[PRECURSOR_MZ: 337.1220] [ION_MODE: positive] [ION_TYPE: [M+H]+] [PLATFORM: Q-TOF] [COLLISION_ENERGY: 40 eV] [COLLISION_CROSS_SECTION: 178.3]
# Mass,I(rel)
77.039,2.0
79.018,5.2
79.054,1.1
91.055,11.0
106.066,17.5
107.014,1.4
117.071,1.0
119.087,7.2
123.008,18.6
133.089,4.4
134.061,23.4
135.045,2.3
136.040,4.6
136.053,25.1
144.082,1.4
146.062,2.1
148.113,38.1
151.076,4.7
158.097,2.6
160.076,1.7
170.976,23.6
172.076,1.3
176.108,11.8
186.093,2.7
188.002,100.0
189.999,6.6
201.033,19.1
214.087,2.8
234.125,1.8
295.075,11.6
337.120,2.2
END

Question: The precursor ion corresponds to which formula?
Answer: C16H21N2O4S+
Question: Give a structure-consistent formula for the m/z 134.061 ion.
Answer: C8H8NO+
Question: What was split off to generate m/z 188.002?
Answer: C10H15N
Question: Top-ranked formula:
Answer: C16H20N2O4S
Question: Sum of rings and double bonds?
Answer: 8
Question: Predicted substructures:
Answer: amide, sulfonamide, benzene ring, furan
Question: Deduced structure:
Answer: Cc1oc(C(=O)N(C)c2cccc(C(C)C)c2)cc1S(N)(=O)=O
